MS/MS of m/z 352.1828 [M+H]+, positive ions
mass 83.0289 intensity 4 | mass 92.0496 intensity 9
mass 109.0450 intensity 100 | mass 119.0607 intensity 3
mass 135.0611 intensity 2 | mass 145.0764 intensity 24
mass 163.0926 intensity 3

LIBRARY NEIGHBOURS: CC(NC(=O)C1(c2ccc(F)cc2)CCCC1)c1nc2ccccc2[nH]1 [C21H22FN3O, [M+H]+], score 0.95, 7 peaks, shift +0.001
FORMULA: C21H22FN3O
FRAGMENTS: 145.0764 C9H9N2+; 109.0450 C7H6F+; 92.0496 C6H6N+
DIAGNOSTIC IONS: 109.0450 = fluorobenzyl
SMILES: CC(NC(=O)C1(c2ccccc2F)CCCC1)c1nc2ccccc2[nH]1
INSTRUMENT: Bruker timsTOF Pro 2
COLLISION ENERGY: 60 eV
CCS: 183.6
